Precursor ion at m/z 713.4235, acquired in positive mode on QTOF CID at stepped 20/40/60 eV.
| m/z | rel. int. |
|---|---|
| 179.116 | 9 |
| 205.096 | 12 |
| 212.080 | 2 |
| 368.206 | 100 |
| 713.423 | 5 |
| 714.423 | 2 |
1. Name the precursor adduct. [2M+Na]+
2. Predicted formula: C18H27N5O2
3. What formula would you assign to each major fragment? 368.206 C18H27N5NaO2+; 205.096 C9H14N2NaO2+; 179.116 C8H16N2NaO+
4. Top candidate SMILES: CC(C)(C)n1cc(C#N)cc1NC(=O)NCCC(=O)N1CCCCC1
